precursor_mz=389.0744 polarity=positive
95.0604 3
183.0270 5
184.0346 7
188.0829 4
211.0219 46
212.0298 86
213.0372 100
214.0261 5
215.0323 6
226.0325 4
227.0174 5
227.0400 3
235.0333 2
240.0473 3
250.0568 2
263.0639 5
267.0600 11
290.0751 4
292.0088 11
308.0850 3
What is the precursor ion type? [M+H]+
What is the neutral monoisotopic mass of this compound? 388.0664
Formulas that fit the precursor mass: C17H16N4O3S2 (+1.9 ppm), C16H12N4O8 (+4.1 ppm), C13H22ClFN2O4S2 (-5.8 ppm), C11H12F4N4O7 (+7.5 ppm); 212 CHNOPSFCl formulas within 10 ppm
Molecular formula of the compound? C17H16N4O3S2
State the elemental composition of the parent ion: C17H17N4O3S2+
Fragment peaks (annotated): 292.0088 C13H10NO3S2+, 213.0372 C13H9OS+, 211.0219 C13H7OS+
Detected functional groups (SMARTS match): amide; sulfonamide; benzene ring; pyrazole
SMILES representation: c1(C(=O)Nc2ccn(C)n2)ccccc1Sc1ccc(S(N)(=O)=O)cc1
What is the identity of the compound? N-(1-methyl-1H-pyrazol-3-yl)-2-[(4-sulfamoylphenyl)sulfanyl]benzamide
Which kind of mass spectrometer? Bruker timsTOF Pro 2
Collision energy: 40 eV
Collision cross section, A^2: 176.1
